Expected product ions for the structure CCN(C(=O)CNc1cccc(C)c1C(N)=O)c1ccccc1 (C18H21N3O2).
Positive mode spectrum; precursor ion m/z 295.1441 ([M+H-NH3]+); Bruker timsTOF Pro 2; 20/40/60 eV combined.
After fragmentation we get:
strong (>30%): 160.0771
medium (5-30%): 91.0544 104.0496 117.0578 132.0450 132.0814 146.0605
weak (<5%): 77.0387 106.0657 145.0528 295.1441
CCS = 167.7
